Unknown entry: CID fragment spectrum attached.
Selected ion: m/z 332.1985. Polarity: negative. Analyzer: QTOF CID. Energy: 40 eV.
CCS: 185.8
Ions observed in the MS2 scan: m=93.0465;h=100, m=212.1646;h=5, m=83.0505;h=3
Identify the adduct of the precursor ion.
[M-H]-
Proposed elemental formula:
C18H27N3O3
Give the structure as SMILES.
O=C(Nc1ccncc1)N(CC1(O)CCCC1)CC1(O)CCCC1
